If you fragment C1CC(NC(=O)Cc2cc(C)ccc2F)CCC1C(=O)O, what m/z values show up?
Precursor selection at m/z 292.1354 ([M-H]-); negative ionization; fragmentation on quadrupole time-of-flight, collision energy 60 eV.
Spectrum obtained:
142.087 100
123.062 98
124.076 49
149.042 23
103.056 13
131.038 7
125.060 6
168.068 5
145.053 4
CCS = 167.2
